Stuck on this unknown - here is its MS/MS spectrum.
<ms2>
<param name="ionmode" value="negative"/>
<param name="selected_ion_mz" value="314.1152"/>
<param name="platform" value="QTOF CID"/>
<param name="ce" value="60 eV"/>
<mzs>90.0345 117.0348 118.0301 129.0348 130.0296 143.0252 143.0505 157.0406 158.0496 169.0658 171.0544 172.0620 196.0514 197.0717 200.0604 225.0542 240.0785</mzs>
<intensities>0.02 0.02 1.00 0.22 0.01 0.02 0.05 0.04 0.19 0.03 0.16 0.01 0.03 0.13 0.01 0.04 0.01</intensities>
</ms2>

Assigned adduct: [M-H]-. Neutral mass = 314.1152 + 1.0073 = 315.1225 Da.
10 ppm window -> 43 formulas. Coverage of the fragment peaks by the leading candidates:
C16H17N3O4 +1.8 ppm, 100%
C10H18N7O3P +5.1 ppm, 100%
C9H14FN9O3 +6.7 ppm, 100%
Coverage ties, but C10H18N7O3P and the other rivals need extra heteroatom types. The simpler C16H17N3O4 is right (+1.8 ppm; RDBE 10).
Interpreting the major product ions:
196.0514 C11H6N3O-, loss of C5H10O3
171.0544 C10H7N2O-, loss of C6H9NO3
158.0496 C9H6N2O-, loss of C7H10NO3
157.0406 C9H5N2O-, loss of C7H11NO3
Structure: COc1ccc(-c2cc(C(=O)N(CC(=O)O)C3CC3)[nH]n2)cc1 (C16H17N3O4).
